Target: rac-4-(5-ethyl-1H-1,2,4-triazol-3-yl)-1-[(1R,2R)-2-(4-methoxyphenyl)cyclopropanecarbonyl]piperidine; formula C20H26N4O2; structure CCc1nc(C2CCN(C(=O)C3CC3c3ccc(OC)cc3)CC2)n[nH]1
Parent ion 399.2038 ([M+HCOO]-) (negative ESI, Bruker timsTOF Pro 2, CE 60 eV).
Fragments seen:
119.0510;4,
122.0734;8,
130.0418;5,
132.0578;6,
135.0793;11,
147.0805;4,
150.1035;25,
158.0380;5,
162.1057;18,
177.1145;18,
179.1256;16,
179.1311;100
